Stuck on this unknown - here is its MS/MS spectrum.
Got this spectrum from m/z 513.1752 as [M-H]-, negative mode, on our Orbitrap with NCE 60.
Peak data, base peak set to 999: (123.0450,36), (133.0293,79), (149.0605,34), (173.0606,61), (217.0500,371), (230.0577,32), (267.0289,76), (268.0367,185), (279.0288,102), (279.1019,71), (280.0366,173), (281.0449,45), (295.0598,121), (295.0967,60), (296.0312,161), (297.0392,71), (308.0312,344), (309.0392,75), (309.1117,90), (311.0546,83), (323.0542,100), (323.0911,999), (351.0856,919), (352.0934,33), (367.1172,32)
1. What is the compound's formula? C27H30O10
2. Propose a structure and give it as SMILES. OC1C(C)OC(Oc2c(-c3ccc(OC)cc3)oc3c(CC=C(C)C)c(O)cc(O)c3c2=O)C(O)C1O
3. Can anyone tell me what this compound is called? Baohuoside I
